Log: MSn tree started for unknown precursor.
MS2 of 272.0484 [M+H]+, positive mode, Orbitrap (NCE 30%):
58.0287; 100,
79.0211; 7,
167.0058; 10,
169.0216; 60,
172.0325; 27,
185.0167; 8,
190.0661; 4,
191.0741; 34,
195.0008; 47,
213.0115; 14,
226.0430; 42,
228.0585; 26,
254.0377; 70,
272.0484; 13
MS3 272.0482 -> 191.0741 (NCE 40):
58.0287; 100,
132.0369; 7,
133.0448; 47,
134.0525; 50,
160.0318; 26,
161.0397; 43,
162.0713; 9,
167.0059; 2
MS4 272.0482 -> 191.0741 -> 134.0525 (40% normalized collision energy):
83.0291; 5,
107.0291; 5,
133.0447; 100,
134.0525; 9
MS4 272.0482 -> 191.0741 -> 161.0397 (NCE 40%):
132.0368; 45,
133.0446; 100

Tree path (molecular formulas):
C12H12ClFNO3+ -(CH2ClO2)-> C11H10FNO+ -(C2H3NO)-> C9H7F+
C12H12ClFNO3+ -(CH2ClO2)-> C11H10FNO+ -(CH4N)-> C10H6FO+
1. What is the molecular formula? C12H11ClFNO3
2. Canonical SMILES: CN1C(=O)CC(C(=O)O)C1c1ccc(Cl)c(F)c1
3. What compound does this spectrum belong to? 2-(4-chloro-3-fluorophenyl)-1-methyl-5-oxopyrrolidine-3-carboxylic acid
